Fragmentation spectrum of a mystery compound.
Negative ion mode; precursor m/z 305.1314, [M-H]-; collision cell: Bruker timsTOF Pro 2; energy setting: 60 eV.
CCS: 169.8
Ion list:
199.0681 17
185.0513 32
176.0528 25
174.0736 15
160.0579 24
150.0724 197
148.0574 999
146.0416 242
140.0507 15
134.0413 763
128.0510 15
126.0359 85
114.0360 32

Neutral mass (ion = [M-H]-): 305.1314 + 1.0073 = 306.1387 Da.
Candidates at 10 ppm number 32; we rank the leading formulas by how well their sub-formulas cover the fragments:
C16H19FN2O3 +2.3 ppm, 100%
C7H21F2N6O3P +1.9 ppm, 99%
C16H22N2O2S -5.0 ppm, 99%
C14H16F2N6 -5.8 ppm, 99%
C11H22N4O4S +8.2 ppm, 94%
m/z 176.0528 unexplained by C14H16F2N6; explained by C16H19FN2O3 as C10H7FNO-.
C16H19FN2O3 explains the most fragment signal, so it is taken as the formula (+2.3 ppm, 8 rings plus double bonds).
Going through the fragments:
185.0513 C11H6FN2-, loss of C5H12O3
150.0724 C9H9FN-, loss of C7H9NO3
148.0574 C9H7FN-, loss of C7H11NO3
146.0416 C9H5FN-, loss of C7H13NO3
134.0413 C8H5FN-, loss of C8H13NO3
Suggested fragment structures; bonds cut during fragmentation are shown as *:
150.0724 *Nc1ccc(C2CC2)c(F)c1
148.0574 *Nc1ccc(C2CC2)c(F)c1
Match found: C16H19FN2O3 / CC(=O)N1CCOCC1C(=O)Nc1ccc(C2CC2)c(F)c1
